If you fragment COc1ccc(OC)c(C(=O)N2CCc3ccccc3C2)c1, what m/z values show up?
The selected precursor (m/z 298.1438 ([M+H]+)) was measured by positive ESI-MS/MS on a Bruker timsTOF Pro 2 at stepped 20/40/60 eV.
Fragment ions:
m/z 77.040 (Intensität 0.07) 79.019 (Intensität 0.03) 92.027 (Intensität 0.04) 107.014 (Intensität 0.06) 107.050 (Intensität 0.05) 109.066 (Intensität 0.02) 122.037 (Intensität 0.11) 150.032 (Intensität 0.07) 165.056 (Intensität 1.00) 298.144 (Intensität 0.13)
